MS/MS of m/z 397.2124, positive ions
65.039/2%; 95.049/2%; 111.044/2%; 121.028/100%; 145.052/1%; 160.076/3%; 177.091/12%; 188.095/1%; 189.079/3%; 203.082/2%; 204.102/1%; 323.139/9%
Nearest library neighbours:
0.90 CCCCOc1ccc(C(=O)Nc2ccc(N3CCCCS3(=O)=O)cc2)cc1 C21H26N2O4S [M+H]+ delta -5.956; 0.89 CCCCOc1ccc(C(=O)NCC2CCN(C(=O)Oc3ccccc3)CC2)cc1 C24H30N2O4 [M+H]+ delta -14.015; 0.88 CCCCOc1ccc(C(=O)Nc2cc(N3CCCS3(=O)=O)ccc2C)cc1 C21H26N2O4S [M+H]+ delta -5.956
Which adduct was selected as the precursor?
[M+H]+
Neutral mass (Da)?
396.2049
Formula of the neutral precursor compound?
C23H28N2O4
Label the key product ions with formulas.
323.139 C19H19N2O3+, 177.091 C11H13O2+, 121.028 C7H5O2+
Present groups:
amide, lactam, methoxy, benzene ring
Propose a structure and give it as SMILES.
CCCCOc1ccc(C(=O)Nc2ccc(OC)c(N3CCCCC3=O)c2)cc1
MS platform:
Orbitrap ID-X
Collision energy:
NCE 60
